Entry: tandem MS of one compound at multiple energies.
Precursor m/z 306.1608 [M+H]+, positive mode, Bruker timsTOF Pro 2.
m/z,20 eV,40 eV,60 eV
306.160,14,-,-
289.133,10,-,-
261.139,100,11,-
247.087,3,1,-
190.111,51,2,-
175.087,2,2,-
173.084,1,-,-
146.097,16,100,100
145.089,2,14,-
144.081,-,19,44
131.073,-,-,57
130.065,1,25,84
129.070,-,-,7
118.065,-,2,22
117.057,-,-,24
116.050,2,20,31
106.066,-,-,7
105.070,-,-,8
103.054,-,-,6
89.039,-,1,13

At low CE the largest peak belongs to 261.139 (C18H17N2+); by high CE, 146.097 (C10H12N+) is largest.
- Fragment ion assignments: 261.139 C18H17N2+; 190.111 C11H14N2O+; 146.097 C10H12N+; 145.089 C10H11N+; 144.081 C10H10N+; 131.073 C9H9N+; 130.065 C9H8N+; 118.065 C8H8N+
- What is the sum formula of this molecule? C19H19N3O
- Inferred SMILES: CC1CC(C(N)=O)c2ccccc2N1Cc1cccc(C#N)c1
